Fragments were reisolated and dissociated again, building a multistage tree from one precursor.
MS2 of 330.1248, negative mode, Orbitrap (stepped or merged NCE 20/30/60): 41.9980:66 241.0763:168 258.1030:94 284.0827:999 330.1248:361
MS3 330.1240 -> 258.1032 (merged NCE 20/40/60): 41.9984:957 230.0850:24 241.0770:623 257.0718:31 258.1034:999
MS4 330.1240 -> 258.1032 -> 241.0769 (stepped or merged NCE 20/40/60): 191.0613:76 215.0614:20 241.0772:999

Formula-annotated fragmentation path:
C20H16N3O2- -(C3H4O2)-> C17H12N3- -(H3N)-> C17H9N2-
Question: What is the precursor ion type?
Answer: [M-H]-
Question: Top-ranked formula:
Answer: C20H17N3O2
Question: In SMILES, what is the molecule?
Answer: CCOC(=O)Nc1cccc(-c2nccc3c2[nH]c2ccccc23)c1
